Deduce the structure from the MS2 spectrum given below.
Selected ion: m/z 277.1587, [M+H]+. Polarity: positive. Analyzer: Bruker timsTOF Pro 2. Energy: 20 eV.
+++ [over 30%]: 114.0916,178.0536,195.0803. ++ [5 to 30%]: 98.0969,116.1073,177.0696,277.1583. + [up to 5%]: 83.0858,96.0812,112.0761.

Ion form [M+H]+; neutral M computed as 277.1587 - 1.0073 = 276.1514.
formula_candidates=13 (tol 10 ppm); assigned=C12H24N2O3S; error=+2.4 ppm; rdbe=2
Fragment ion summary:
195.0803 C6H15N2O3S+, loss of C6H10
178.0536 C6H12NO3S+, loss of C6H13N
177.0696 C6H13N2O2S+, loss of C6H12O
116.1073 C6H14NO+, loss of C6H11NO2S
114.0916 C6H12NO+, loss of C6H13NO2S
98.0969 C6H12N+, loss of C6H13NO3S
83.0858 C6H11+, loss of C6H14N2O3S
Parts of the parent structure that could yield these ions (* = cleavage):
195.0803 *NS(=O)(=O)N1CC(C)OC(C)C1
178.0536 *S(=O)(=O)N1CC(C)OC(C)C1
177.0696 *N(*)S(=O)(=O)NC1CCCCC1
116.1073 *N1CC(C)OC(C)C1
Record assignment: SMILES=C1CCCC(NS(=O)(=O)N2CC(C)OC(C)C2)C1; formula=C12H24N2O3S
